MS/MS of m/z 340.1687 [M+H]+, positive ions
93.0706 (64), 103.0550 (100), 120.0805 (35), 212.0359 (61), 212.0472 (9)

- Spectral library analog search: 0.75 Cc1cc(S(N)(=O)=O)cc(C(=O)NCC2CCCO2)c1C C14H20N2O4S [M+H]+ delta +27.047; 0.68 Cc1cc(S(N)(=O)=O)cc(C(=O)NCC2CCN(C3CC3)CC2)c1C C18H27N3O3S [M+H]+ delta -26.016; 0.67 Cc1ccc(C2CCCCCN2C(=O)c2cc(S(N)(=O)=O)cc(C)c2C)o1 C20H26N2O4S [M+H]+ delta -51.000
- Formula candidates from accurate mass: C16H25N3O3S (-0.7 ppm), C14H19F2N7O (-1.4 ppm), C13H27Cl2N5O (+6.4 ppm), C11H23ClFN7O2 (+8.4 ppm); 43 CHNOPSFCl formulas within 10 ppm
- Anyone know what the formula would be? C16H25N3O3S
- What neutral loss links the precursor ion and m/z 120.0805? C8H16N2O3S
- Inferred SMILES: Cc1cc(S(N)(=O)=O)cc(C(=O)N2CC(C)N(C)CC2C)c1C
- Which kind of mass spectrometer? Bruker timsTOF Pro 2
- CE: 40 eV
- Collision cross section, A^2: 205.9
